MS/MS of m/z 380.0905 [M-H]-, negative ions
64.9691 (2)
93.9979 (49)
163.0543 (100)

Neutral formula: C14H18F3N3O4S
Q: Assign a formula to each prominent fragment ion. 163.0543 C5H11N2O2S-; 93.9979 CH4NO2S-
What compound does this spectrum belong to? 3-(methylsulfamoyl)-N-{[4-(trifluoromethoxy)phenyl]methyl}pyrrolidine-1-carboxamide
Structure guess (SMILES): CNS(=O)(=O)C1CCN(C(=O)NCc2ccc(OC(F)(F)F)cc2)C1
MS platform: Bruker timsTOF Pro 2
Energy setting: 40 eV
CCS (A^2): 182.5
